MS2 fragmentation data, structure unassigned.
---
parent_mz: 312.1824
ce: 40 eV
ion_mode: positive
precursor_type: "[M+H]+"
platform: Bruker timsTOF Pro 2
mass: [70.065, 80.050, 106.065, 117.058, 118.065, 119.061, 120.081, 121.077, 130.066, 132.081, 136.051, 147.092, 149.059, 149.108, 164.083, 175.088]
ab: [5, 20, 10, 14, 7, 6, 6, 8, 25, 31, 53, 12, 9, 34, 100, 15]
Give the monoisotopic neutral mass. 311.1746. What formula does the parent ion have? C17H22N5O+. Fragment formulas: 164.083 C8H10N3O+; 149.108 C9H13N2+; 136.051 C6H6N3O+; 132.081 C9H10N+; 130.066 C9H8N+. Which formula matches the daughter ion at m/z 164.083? C8H10N3O+. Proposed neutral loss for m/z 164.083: C9H12N2. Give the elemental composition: C17H21N5O. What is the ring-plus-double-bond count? 10. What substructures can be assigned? urea; pyridine; pyrrolidine; pyrazole. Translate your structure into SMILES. Cn1cc(NC(=O)N2CCCC2c2cccnc2)c(C2CC2)n1.
